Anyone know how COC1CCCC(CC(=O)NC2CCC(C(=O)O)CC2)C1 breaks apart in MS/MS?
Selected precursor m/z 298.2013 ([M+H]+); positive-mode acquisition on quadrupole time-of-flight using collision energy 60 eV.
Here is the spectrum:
77.040 12 C6H5+
79.055 38 C6H7+
81.071 100 C6H9+
83.086 3 C6H11+
93.070 4 C7H9+
95.086 26 C7H11+
98.097 2 C6H12N+
126.092 29 C7H12NO+
